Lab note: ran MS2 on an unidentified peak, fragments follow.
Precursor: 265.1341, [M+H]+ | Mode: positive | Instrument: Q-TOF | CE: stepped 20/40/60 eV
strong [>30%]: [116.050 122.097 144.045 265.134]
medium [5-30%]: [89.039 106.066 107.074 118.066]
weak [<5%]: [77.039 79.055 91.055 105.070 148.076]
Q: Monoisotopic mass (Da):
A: 264.1263
Q: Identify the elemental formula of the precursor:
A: C17H17N2O+
Q: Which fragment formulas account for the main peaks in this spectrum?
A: 144.045 C9H6NO+, 122.097 C8H12N+, 118.066 C8H8N+, 116.050 C8H6N+, 107.074 C7H9N+, 106.066 C7H8N+, 105.070 C8H9+, 89.039 C7H5+
Q: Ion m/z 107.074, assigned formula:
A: C7H9N+
Q: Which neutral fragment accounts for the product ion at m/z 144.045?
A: C8H11N
Q: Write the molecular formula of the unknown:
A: C17H16N2O
Q: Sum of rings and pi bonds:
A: 11
Q: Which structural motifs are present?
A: amide; benzene ring; indole
Q: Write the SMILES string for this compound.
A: Cc1cccc(C)c1NC(=O)c1c[nH]c2ccccc12
